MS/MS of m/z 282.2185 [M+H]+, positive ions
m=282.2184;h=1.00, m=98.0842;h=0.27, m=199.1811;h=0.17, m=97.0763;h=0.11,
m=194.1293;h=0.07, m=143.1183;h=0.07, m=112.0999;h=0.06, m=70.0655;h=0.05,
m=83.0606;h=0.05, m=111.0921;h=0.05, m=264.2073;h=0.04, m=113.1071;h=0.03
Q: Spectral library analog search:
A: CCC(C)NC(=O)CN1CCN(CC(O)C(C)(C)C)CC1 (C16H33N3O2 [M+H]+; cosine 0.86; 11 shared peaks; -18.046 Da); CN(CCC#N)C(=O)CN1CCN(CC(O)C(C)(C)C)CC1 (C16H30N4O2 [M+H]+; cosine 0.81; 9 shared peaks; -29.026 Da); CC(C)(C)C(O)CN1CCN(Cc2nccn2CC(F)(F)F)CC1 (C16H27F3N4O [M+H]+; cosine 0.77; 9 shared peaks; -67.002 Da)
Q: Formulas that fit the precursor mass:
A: C8H27N9S (+0.7 ppm), C15H27N3O2 (+3.2 ppm), C10H28ClN7 (+6.2 ppm), C10H25F2N7 (-9.7 ppm); 6 CHNOPSFCl formulas within 10 ppm
Q: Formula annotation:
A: C15H27N3O2
Q: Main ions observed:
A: 199.1811 C11H23N2O+, 194.1293 C10H16N3O+, 143.1183 C7H15N2O+, 112.0999 C6H12N2+, 98.0842 C5H10N2+, 97.0763 C5H9N2+, 83.0606 C4H7N2+, 70.0655 C4H8N+
Q: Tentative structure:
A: Cc1cc(CN2CCN(CC(O)C(C)(C)C)CC2)no1
Q: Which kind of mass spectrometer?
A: Bruker timsTOF Pro 2
Q: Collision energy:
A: 20/40/60 eV combined
Q: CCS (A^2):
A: 172.5
